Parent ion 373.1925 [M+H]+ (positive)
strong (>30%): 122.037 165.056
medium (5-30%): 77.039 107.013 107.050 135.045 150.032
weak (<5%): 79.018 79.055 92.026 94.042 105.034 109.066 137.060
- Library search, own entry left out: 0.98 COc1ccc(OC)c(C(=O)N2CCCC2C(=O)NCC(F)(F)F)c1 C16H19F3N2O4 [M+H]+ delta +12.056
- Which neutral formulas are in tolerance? C13H27ClF2N6O2 (0.0 ppm), C21H25FN2O3 (+0.8 ppm), C15H26FN6O2P (+3.6 ppm), C19H24F4N2O (+7.4 ppm), C18H29ClN2O4 (+9.8 ppm); 71 CHNOPSFCl formulas within 10 ppm
- Give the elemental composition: C21H25FN2O3
- Any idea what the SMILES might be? COc1ccc(C(=O)N2CCC(NCc3cccc(F)c3)CC2)c(OC)c1
- Instrument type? Bruker timsTOF Pro 2
- Collision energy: 60 eV
- CCS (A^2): 187.2
